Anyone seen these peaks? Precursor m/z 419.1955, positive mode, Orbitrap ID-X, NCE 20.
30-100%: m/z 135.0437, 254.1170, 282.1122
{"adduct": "[M+H]+", "formula": "C25H26N2O4", "fragments": "282.1122 C17H16NO3+, 254.1170 C16H16NO2+, 135.0437 C8H7O2+", "diagnostic_ions": "135.0437 = methylenedioxybenzyl or methoxybenzoyl", "smiles": "CCOc1ccc(NC(=O)C(Cc2ccccc2)NC(=O)c2ccc(OC)cc2)cc1"}
